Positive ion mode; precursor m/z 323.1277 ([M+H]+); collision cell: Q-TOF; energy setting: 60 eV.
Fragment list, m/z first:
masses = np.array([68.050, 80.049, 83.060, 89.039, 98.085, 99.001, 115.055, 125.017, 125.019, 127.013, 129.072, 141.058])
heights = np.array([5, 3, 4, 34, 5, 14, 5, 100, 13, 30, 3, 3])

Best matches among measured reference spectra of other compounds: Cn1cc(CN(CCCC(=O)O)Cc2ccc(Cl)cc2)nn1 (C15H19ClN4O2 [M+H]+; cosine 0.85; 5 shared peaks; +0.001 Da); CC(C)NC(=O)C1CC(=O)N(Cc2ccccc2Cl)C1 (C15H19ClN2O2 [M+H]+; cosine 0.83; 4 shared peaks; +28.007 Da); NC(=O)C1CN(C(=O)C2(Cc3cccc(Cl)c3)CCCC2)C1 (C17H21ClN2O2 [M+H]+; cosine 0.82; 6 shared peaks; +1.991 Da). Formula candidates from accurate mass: C12H22N2O6S (+1.8 ppm), C15H19ClN4O2 (+2.4 ppm), C9H20F2N2O8 (+5.1 ppm), C14H23ClO6 (+6.5 ppm), C16H14N6O2 (+8.1 ppm); 58 CHNOPSFCl formulas within 10 ppm. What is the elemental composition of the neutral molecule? C15H19ClN4O2. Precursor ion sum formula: C15H20ClN4O2+. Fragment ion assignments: 125.017 C7H6Cl+, 89.039 C7H5+, 80.049 C5H6N+, 68.050 C4H6N+. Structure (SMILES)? c1c(CN(CCCC(=O)O)Cc2cccc(Cl)c2)nnn1C. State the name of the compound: 4-{[(3-chlorophenyl)methyl][(1-methyl-1H-1,2,3-triazol-4-yl)methyl]amino}butanoic acid.
